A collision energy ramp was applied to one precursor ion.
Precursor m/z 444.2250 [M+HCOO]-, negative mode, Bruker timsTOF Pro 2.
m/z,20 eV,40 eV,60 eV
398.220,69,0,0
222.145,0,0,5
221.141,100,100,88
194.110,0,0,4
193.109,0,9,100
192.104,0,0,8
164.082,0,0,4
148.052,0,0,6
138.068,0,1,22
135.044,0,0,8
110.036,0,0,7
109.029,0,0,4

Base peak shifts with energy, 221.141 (C11H17N4O-) first, then 193.109 (C9H13N4O-) at the top of the ramp.
Chemical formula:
C21H29N5O3
2D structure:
CCOc1cc(NC2CCN(C(=O)NCc3cc(C)cc(OC)c3)CC2)ncn1
